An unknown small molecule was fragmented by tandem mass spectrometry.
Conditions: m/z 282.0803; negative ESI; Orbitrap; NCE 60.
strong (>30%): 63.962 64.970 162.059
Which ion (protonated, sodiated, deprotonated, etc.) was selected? [M-H]-. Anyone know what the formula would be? C13H17NO4S. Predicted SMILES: O=C(O)c1cccc(S(=O)(=O)N2CCCCCC2)c1.
